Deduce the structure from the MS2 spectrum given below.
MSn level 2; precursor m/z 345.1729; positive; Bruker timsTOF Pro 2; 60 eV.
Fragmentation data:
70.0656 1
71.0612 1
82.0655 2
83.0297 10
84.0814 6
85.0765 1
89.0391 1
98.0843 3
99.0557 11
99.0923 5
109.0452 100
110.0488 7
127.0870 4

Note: [M+H]+ assumed; M = 345.1729 - 1.0073 = 344.1656 Da.
Elemental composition C18H21FN4O2 (+2.2 ppm, RDBE 10), picked from 54 formulas within 10 ppm.
Explaining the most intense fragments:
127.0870 C6H11N2O+, loss of C12H11FN2O
109.0452 C7H6F+, loss of C11H16N4O2; fluorobenzyl
99.0923 C5H11N2+, loss of C13H11FN2O2
84.0814 C5H10N+, loss of C13H12FN3O2
Observed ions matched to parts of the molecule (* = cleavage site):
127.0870 *C(=O)N1CCCN(*)CC1
109.0452 *Cc1cccc(F)c1
99.0923 *N1CCCN(*)CC1
It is 1-[4-(3-cyclopropyl-1,2,4-oxadiazol-5-yl)-1,4-diazepan-1-yl]-2-(3-fluorophenyl)ethan-1-one, C18H21FN4O2; SMILES string c1(N2CCCN(C(=O)Cc3cccc(F)c3)CC2)nc(C2CC2)no1.
